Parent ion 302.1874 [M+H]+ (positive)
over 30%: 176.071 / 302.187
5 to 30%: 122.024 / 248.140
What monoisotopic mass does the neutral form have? 301.1790. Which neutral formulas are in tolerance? C15H28NO3P (-1.8 ppm), C17H23N3O2 (+3.6 ppm), C11H25F2N3O4 (-3.9 ppm); 17 CHNOPSFCl formulas within 10 ppm. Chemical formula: C17H23N3O2. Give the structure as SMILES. O=C(c1ccc(OCC2CC2)nc1)N1CCN(C2CC2)CC1. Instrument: Bruker timsTOF Pro 2. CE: 20 eV.
